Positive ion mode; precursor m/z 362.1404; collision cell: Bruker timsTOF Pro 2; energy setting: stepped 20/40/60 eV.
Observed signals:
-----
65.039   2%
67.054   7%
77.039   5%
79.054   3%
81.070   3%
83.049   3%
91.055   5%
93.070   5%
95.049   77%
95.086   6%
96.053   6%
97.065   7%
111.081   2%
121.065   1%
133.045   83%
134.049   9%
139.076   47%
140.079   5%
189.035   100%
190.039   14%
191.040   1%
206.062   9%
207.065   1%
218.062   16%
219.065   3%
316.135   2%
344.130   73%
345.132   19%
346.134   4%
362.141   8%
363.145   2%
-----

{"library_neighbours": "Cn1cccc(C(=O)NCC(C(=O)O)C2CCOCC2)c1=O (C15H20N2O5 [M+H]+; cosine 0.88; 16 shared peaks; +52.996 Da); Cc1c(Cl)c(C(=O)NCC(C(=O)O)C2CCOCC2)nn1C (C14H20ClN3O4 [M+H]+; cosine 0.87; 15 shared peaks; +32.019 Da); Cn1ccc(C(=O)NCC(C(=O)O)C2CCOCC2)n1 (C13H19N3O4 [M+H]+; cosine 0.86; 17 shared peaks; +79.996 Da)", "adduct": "[M+H]+", "candidate_formulas": "C11H22ClF2N5O4 (+0.8 ppm), C13H26Cl2FN3O3 (-1.1 ppm), C15H16F5N5 (+1.5 ppm), C19H20FNO5 (+1.6 ppm); 83 CHNOPSFCl formulas within 10 ppm", "formula": "C19H20FNO5", "precursor_ion": "C19H21FNO5+", "fragments": "344.130 C19H19FNO4+, 218.062 C12H9FNO2+, 206.062 C11H9FNO2+, 189.035 C11H6FO2+, 133.045 C9H6F+, 97.065 C6H9O+, 95.049 C6H7O+, 67.054 C5H7+", "smiles": "O=C(NCC(C(=O)O)C1CCOCC1)c1ccc(-c2ccc(F)cc2)o1"}
